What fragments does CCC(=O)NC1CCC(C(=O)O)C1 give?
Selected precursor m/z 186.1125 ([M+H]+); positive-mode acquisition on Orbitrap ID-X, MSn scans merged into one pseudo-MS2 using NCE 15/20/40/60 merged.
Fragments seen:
41.039	4
44.013	25
67.054	11
69.070	23
84.044	7
112.076	100
130.086	7
186.113	7
